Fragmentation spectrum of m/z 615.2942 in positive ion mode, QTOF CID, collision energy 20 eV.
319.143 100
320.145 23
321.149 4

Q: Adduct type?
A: [2M+Na]+
Q: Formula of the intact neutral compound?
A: C18H20N2O2
Q: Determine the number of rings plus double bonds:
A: 10
